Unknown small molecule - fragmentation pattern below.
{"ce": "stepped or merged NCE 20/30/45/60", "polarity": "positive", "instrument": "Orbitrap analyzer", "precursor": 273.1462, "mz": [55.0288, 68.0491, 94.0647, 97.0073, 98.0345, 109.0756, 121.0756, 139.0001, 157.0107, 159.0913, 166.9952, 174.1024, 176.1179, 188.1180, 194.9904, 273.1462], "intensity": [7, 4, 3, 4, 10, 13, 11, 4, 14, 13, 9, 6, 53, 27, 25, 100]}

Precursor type [M+H]+; M(neutral) = 273.1462 - 1.0073 = 272.1389 Da.
Only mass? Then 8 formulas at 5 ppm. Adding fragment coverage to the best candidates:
C13H16N6O +1.3 ppm, 75%
C10H17FN6O2 -2.9 ppm, 63%
C11H21N4O2P -4.7 ppm, 50%
Note: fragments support C13H16N6O best. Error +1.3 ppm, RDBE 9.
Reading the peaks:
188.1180 C11H14N3+, loss of C2H3N3O
176.1179 C10H14N3+, loss of C3H3N3O
174.1024 C10H12N3+, loss of C3H5N3O
159.0913 C10H11N2+, loss of C3H6N4O
121.0756 C7H9N2+, loss of C6H8N4O
98.0345 C3H4N3O+, loss of C10H13N3
Matched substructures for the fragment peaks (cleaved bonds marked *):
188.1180 *CNc1nc(C2CC2)nc2c1CCC2
176.1179 *Nc1nc(C2CC2)nc2c1CCC2
174.1024 *Nc1nc(C2CC2)nc2c1CCC2
159.0913 *c1nc(C2CC2)nc2c1CCC2
Formula C13H16N6O - structure O=c1[nH]nc(CNc2nc(C3CC3)nc3c2CCC3)[nH]1.
